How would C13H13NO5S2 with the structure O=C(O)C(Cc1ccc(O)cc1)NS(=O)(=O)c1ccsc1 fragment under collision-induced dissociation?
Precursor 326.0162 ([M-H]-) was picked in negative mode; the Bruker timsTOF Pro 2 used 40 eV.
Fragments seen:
[82.9962, 100] C4H3S-
[119.0503, 19] C8H7O-
[134.0615, 3] C8H8NO-
[146.9580, 83] C4H3O2S2-
[161.9690, 47] C4H4NO2S2-
CCS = 171.5
